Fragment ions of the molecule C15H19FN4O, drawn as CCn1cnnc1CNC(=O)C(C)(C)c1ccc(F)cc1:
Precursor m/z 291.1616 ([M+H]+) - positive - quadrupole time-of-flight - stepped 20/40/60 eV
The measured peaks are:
mzs <- c(127.098, 109.045, 137.077, 291.162, 98.072, 110.072, 70.040, 83.029, 99.070, 97.045, 82.040)
intensities <- c(100, 96, 68, 53, 37, 15, 13, 4, 4, 3, 3)
ion <- c("C5H11N4+", "C7H6F+", "C9H10F+", "C15H20FN4O+", "C4H8N3+", "C5H8N3+", "C2H4N3+", NA, NA, "C6H6F+", "C3H4N3+")
